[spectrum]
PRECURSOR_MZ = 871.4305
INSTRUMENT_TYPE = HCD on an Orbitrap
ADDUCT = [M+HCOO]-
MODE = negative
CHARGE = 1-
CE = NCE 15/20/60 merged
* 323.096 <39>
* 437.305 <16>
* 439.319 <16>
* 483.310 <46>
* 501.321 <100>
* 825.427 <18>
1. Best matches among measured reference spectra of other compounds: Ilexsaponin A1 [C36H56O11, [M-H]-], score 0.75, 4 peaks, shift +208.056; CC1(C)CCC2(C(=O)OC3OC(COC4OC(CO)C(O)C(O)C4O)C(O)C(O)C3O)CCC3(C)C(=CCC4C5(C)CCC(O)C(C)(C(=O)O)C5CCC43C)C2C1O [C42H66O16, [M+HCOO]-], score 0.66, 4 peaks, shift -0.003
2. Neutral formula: C42H66O16
3. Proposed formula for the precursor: C43H67O18-
4. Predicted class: Lipids and lipid-like molecules > Prenol lipids > Terpene glycosides
5. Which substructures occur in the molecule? carboxylic acid, ester, alcohol, glycoside
6. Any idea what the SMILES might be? CC1CCC2(C(=O)OC3OC(COC4OC(CO)C(O)C(O)C4O)C(O)C(O)C3O)CCC3(C)C(=CCC4C5(C)CCC(O)C(C)(C(=O)O)C5CCC43C)C2C1(C)O
